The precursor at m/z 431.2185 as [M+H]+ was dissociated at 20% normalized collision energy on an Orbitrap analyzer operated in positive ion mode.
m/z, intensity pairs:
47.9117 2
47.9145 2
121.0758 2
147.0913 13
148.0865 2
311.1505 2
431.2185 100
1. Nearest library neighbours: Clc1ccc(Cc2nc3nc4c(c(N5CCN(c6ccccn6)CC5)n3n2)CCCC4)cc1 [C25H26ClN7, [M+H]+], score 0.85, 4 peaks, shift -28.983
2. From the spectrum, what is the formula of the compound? C24H26N6O2
3. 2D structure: COc1ccc(-c2cc3nc(C)cc(N4CCN(c5ccccn5)CC4)n3n2)cc1OC
